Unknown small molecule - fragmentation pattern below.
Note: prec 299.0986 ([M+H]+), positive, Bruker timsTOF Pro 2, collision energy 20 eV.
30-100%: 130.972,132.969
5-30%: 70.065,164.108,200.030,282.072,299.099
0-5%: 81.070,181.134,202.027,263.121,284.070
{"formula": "C14H19ClN2OS", "smiles": "C=CCN(Cc1ccc(Cl)s1)C(=O)CC1(N)CCC1"}
